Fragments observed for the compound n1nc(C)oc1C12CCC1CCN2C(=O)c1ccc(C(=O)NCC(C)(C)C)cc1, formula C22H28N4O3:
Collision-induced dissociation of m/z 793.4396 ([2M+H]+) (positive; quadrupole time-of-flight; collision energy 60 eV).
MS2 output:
dominant (>30%)	218.119
intermediate (5-30%)	310.119; 355.214; 397.224
minor (<5%)	162.104; 163.087; 274.156; 313.191
CCS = 287.9
